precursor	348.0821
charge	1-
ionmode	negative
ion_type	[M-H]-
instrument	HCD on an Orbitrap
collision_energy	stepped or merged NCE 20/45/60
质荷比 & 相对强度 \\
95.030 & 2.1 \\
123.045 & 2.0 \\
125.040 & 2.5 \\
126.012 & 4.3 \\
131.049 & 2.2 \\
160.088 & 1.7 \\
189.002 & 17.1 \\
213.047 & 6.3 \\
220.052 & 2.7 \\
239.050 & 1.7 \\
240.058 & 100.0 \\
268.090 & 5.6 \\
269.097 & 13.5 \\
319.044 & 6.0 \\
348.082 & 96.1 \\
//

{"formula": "C16H16FN3O3S", "smiles": "CCn1cnc2cc(NS(=O)(=O)c3ccc(OC)c(F)c3)ccc21"}
